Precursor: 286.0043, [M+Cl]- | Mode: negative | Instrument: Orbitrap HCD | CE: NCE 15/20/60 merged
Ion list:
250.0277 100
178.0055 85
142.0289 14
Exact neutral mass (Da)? 251.0349. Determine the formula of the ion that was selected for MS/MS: C12H10Cl2NO3-. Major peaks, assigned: 250.0277 C12H9ClNO3-. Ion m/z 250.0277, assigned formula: C12H9ClNO3-. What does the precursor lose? ClH (hydrogen chloride) to 250.0277. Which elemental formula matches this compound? C12H10ClNO3. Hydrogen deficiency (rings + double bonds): 8. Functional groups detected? ester; aldehyde; benzene ring; indole; aryl chloride. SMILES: CCOC(=O)c1[nH]c2ccc(Cl)cc2c1C=O.
